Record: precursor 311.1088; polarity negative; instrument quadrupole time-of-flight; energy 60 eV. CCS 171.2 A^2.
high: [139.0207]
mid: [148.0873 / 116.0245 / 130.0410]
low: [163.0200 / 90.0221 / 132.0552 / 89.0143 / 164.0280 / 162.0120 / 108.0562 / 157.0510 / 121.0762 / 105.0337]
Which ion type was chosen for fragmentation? [M-H]-. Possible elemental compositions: C15H16N6S (+1.2 ppm), C11H21FN2O5S (+1.8 ppm), C22H16O2 (+3.4 ppm), C15H13FN6O (+8.3 ppm); 48 CHNOPSFCl formulas within 10 ppm. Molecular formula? C15H16N6S. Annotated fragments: 148.0873 C8H10N3-; 139.0207 C5H5N3S-; 116.0245 C6H2N3-. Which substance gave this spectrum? 3,4-dicyclopropyl-5-({2-methyl-7H-pyrrolo[2,3-d]pyrimidin-4-yl}sulfanyl)-4H-1,2,4-triazole. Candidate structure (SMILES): Cc1nc(Sc2nnc(C3CC3)n2C2CC2)c2cc[nH]c2n1.
